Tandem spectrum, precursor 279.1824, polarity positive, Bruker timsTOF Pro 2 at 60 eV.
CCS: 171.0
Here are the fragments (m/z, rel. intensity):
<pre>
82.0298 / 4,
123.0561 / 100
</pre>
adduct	[M+H]+
formula	C14H22N4O2
fragments	123.0561 C6H7N2O+, 82.0298 C4H4NO+
smiles	Cc1nn(C)cc1C(=O)N1CCOC2CCN(C)CC21
name	1,3-dimethyl-4-{6-methyl-octahydro-2H-pyrido[4,3-b][1,4]oxazine-4-carbonyl}-1H-pyrazole
